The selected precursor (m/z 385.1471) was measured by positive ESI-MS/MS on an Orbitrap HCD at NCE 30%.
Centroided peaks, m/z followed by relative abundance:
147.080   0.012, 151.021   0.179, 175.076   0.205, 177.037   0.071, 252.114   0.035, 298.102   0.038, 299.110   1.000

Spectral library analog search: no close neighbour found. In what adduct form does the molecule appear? [M+H]+. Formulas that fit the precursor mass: C20H18F2N4O2 (+0.1 ppm), C22H24O4S (+0.8 ppm), C11H21FN6O8 (-1.7 ppm), C15H18F6N4O (+3.5 ppm); 63 CHNOPSFCl formulas within 5 ppm. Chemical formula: C22H24O4S. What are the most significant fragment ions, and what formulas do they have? 299.110 C18H19O2S+, 175.076 C11H11O2+, 151.021 C8H7OS+. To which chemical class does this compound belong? Linear 1,3-diarylpropanoids / Chalcones and dihydrochalcones. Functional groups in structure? carboxylic acid, ketone, thioether, benzene ring. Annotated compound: Elafibranor. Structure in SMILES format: CSc1ccc(C(=O)C=Cc2cc(C)c(OC(C)(C)C(=O)O)c(C)c2)cc1.
